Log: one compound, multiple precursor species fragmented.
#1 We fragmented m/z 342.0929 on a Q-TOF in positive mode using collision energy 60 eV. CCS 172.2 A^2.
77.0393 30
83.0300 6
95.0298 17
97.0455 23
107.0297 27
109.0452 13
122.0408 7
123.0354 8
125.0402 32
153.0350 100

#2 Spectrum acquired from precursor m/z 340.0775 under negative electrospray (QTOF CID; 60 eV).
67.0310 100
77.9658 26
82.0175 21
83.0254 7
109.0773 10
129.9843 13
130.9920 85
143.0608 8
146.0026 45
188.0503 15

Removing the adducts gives 341.0856 from 342.0929 as [M+H]+; 341.0848 from 340.0775 as [M-H]-.
State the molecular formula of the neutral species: C14H16FN3O4S. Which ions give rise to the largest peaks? from the [M-H]- precursor, 146.0026 C3H4N3O2S-, 130.9920 C3H3N2O2S-, 129.9843 C3H2N2O2S-, 109.0773 C6H9N2-, 77.9658 NO2S-. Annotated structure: c1(S(=O)(=O)NCc2cc(C(=O)O)ccc2F)cn(C(C)C)cn1.
